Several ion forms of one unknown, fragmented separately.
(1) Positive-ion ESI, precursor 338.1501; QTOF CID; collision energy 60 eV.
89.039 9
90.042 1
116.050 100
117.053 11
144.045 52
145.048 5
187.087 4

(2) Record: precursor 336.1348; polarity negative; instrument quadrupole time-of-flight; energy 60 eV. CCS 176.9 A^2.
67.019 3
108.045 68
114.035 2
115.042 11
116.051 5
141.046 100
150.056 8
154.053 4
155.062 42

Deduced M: 337.1428 from 338.1501 as [M+H]+; 337.1421 from 336.1348 as [M-H]-.
Composition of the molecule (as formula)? C19H19N3O3
Can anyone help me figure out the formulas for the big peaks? from the [M-H]- precursor, 155.062 C10H7N2-; 150.056 C8H8NO2-; 141.046 C9H5N2-; 115.042 C8H5N-; 108.045 C6H6NO-
SMILES: CC(=O)Nc1cccc(OCCNC(=O)c2ccc3cc[nH]c3c2)c1
